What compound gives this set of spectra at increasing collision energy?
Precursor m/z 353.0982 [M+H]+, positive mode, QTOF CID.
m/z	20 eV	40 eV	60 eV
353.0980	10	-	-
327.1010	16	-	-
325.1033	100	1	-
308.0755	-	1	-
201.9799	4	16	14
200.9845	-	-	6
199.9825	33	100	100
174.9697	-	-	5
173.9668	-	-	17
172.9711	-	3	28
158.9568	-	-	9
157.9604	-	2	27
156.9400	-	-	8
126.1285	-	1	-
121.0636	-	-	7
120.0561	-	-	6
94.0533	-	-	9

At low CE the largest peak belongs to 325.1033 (C14H22BrN4+); by high CE, 199.9825 (C6H7BrN3+) is largest.
Interpreted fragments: 325.1033 C14H22BrN4+; 199.9825 C6H7BrN3+; 173.9668 C4H5BrN3+
MolecularFormula: C15H21BrN4O
Please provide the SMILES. O=C1NCCN(c2ncc(Br)cn2)C1CC1CCCCC1
Substance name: 4-(5-bromopyrimidin-2-yl)-3-(cyclohexylmethyl)piperazin-2-one
